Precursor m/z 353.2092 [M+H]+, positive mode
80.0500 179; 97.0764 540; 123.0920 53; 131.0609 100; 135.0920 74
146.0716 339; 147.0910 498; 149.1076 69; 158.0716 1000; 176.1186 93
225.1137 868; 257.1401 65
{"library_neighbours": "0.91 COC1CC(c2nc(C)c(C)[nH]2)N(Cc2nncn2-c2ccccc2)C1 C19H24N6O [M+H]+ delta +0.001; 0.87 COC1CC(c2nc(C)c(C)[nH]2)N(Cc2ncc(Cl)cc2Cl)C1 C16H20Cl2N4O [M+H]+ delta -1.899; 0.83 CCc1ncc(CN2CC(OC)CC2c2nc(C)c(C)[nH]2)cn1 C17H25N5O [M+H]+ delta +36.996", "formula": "C19H24N6O", "fragments": "225.1137 C13H13N4+, 158.0716 C9H8N3+, 97.0764 C5H9N2+", "rdbe": "11", "name": "5-{[(2S,4R)-2-(4,5-dimethyl-1H-imidazol-2-yl)-4-methoxypyrrolidin-1-yl]methyl}-1-phenyl-1H-1,2,4-triazole", "smiles": "COC1CC(c2nc(C)c(C)[nH]2)N(Cc2ncnn2-c2ccccc2)C1", "instrument": "Bruker timsTOF Pro 2", "collision_energy": "40 eV", "ccs": "185.9"}
